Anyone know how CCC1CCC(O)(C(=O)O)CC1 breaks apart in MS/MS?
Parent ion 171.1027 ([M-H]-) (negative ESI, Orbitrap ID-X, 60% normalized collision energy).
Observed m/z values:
mid-size peaks (5-30%)	125.097
big peaks (30-100%)	123.081; 69.034
